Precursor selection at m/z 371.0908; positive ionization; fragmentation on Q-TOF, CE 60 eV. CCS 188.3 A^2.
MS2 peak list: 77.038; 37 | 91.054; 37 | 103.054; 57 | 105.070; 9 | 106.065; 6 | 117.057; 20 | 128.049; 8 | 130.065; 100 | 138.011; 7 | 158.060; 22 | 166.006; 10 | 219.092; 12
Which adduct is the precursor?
[M+H]+
Formula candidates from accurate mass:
C18H15ClN4O3 (+0.7 ppm), C13H24Cl2F3O2P (-2.1 ppm), C8H21ClF2N6O2S2 (+3.0 ppm), C16H12ClFN8 (-6.0 ppm), C10H20Cl2N8OS (-6.1 ppm); 157 CHNOPSFCl formulas within 10 ppm
Empirical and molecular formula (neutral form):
C18H15ClN4O3
MS2 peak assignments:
166.006 C8H5ClNO+, 138.011 C7H5ClN+, 106.065 C7H8N+, 91.054 C7H7+, 77.038 C6H5+
Identify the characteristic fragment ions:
77.038 = phenyl
Inferred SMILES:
c1cc(Cl)c(NC(=O)c2cn(-c3ccc(C)cc3)nn2)cc1C(=O)OC
